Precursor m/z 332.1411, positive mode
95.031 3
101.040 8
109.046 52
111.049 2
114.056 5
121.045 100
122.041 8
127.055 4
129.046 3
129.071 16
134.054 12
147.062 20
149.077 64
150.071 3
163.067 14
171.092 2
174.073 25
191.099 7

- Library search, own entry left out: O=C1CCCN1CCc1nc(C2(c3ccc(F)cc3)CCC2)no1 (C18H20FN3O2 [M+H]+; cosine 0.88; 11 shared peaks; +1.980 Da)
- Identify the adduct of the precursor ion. [M+H]+
- Formulas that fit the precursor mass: C17H18FN3O3 (+1.8 ppm), C13H22F4NO2P (+4.2 ppm), C17H21ClF3N (+7.1 ppm), C15H17F4N3O (+9.2 ppm); 55 CHNOPSFCl formulas within 10 ppm
- Molecular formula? C17H18FN3O3
- Assigned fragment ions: 149.077 C10H10F+, 121.045 C8H6F+, 109.046 C7H6F+
- Annotation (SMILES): NC(=O)C1CCC(c2nc(C3(c4ccc(F)cc4)CCC3)no2)O1
- Instrument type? Bruker timsTOF Pro 2
- Energy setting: 40 eV
- Collision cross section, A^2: 172.4
